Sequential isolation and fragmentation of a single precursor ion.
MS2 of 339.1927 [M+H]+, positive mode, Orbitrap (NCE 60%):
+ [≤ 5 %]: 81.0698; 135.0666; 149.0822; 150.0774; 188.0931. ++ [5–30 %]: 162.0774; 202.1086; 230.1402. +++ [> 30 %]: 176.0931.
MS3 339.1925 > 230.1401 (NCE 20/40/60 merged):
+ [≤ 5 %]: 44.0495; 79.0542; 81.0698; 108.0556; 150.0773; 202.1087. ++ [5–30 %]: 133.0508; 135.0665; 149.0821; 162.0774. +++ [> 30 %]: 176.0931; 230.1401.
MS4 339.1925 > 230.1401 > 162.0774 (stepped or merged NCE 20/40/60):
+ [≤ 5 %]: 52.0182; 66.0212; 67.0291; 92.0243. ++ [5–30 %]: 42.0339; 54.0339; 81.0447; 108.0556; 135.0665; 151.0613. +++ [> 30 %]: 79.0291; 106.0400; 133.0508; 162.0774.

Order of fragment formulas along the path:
C18H23N6O+ -(C6H7NO)-> C12H16N5+ -(C5H8)-> C7H8N5+
Neutral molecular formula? C18H22N6O
SMILES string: Cc1cccc(OCC2CCCN(c3ncnc4c3ncn4C)C2)n1
